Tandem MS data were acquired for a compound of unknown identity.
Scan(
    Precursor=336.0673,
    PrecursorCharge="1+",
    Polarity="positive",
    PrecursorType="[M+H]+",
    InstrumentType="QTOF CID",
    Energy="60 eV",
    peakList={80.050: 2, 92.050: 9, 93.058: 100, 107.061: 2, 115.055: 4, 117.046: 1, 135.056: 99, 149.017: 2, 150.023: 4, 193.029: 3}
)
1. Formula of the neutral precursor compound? C16H15Cl2N3O
2. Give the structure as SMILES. O=C(NCc1cccnc1)N1CCc2c(Cl)cc(Cl)cc2C1
